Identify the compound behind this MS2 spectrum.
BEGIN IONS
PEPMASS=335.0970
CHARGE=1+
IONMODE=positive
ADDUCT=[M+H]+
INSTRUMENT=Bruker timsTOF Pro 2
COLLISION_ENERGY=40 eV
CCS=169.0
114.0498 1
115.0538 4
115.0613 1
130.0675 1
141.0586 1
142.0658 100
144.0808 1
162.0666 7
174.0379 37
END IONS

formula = C18H14N4OS
smiles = Oc1ccccc1-c1nnc(SCc2ccc3ncccc3c2)[nH]1
